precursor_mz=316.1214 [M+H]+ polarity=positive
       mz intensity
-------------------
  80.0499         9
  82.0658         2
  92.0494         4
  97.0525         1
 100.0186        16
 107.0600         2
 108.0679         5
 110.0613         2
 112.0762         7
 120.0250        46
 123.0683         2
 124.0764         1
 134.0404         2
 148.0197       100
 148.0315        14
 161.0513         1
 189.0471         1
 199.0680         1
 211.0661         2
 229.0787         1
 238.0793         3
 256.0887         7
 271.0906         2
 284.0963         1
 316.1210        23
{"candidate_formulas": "C15H14FN5O2 (+3.1 ppm), C10H21NO10 (-7.7 ppm), C12H15F6N3 (-9.2 ppm); 43 CHNOPSFCl formulas within 10 ppm", "formula": "C15H14FN5O2", "smiles": "COC1CN(C(=O)c2ccc(F)c(C#N)c2)CC1c1c[nH]nn1", "name": "2-fluoro-5-[(3S,4S)-3-methoxy-4-(1H-1,2,3-triazol-4-yl)pyrrolidine-1-carbonyl]benzonitrile", "instrument": "Bruker timsTOF Pro 2", "collision_energy": "stepped 20/40/60 eV", "ccs": "175.8"}
